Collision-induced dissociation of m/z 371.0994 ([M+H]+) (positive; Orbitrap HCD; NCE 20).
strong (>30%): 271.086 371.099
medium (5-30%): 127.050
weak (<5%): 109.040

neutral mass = 370.0923
formula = C12H17F3N4O4S
smiles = C(F)(F)(F)COC(=O)N1CCCN(S(=O)(=O)c2cn(C)cn2)CC1
